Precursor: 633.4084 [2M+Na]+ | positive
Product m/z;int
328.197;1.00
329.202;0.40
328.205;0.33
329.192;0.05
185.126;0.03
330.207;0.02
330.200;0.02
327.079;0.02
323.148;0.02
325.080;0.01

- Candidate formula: C17H27N3O2
- Proposed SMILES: CCCOc1cccc(NC2CCN(C(=O)NCC)CC2)c1
- Instrument: Bruker timsTOF Pro 2
- Collision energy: stepped 20/40/60 eV
- CCS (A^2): 251.5
